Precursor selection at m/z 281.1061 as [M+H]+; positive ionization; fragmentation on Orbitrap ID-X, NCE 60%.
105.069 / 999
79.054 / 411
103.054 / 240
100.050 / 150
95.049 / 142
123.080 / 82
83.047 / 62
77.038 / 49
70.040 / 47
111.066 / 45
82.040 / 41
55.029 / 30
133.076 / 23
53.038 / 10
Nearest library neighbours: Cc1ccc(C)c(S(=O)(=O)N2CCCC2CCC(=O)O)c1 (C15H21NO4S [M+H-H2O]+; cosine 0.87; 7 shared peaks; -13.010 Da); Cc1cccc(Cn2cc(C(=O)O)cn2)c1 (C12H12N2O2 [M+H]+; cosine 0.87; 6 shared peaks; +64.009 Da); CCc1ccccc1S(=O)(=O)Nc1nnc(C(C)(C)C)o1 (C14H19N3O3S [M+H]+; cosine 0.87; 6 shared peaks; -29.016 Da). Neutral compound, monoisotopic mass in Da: 280.0994. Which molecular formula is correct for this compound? C12H16N4O2S. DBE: 7. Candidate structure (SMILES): C(c1ncn[nH]1)N(C)S(=O)(=O)c1ccc(C)cc1C.
